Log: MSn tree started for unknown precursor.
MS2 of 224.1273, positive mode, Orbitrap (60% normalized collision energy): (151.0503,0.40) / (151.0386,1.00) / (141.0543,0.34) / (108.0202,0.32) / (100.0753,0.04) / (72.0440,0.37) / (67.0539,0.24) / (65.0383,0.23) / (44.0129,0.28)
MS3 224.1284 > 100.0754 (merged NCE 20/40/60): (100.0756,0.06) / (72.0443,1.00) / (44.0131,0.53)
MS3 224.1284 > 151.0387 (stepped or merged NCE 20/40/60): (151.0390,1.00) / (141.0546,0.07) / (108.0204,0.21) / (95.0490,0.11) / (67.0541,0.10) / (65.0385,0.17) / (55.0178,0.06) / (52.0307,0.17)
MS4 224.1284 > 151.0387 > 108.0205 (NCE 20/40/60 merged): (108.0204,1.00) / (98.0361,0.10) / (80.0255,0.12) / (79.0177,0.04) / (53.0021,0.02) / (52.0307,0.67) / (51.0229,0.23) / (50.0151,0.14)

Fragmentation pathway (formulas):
C12H18NO3+ -(C7H8O2)-> C5H10NO+
C12H18NO3+ -(C4H11N)-> C8H7O3+ -(C2H3O)-> C6H4O2+
ADDUCT: [M+H]+
FORMULA: C12H17NO3
SMILES: CCN(CC)C(=O)c1ccc(O)c(OC)c1
NAME: Ethamivan
